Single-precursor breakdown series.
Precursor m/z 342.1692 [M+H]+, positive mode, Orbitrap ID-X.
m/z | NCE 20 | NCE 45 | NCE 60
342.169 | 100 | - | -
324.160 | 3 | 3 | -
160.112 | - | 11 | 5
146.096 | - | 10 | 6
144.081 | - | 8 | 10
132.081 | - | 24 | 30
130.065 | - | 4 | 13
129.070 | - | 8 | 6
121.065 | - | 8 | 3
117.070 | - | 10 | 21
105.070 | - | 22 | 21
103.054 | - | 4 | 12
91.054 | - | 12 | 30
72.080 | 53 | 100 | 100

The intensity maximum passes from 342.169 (C20H24NO4+) at low energy to 72.080 (C4H10N+) at high energy.
FRAGMENTS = 160.112 C11H14N+, 146.096 C10H12N+, 144.081 C10H10N+, 132.081 C9H10N+, 130.065 C9H8N+, 117.070 C9H9+, 105.070 C8H9+, 103.054 C8H7+
FORMULA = C20H23NO4
SMILES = CC1CN(CCOc2cccc(C(=O)O)c2)CC(c2ccccc2)O1
